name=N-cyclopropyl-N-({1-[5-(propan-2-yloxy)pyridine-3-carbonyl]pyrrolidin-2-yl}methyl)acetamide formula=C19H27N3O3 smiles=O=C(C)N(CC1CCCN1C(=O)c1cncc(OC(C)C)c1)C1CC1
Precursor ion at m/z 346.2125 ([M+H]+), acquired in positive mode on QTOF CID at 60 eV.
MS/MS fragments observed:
peak_mz:
76.019; 84.082; 94.029; 122.025; 123.093; 125.108; 126.092; 165.140; 205.098
Height:
4; 12; 100; 39; 5; 2; 8; 33; 9
annotation:
C5H2N+; C5H10N+; C5H4NO+; C6H4NO2+; C7H11N2+; C7H13N2+; C7H12NO+; C10H17N2+; C11H13N2O2+
CCS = 185.5
